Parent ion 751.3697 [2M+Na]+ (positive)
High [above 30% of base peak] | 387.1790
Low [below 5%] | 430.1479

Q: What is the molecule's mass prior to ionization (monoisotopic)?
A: 364.1899
Q: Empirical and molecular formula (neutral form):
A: C21H24N4O2
Q: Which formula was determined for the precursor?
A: C42H48N8NaO4+
Q: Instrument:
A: Bruker timsTOF Pro 2
Q: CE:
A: 20 eV
Q: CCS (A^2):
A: 267.5
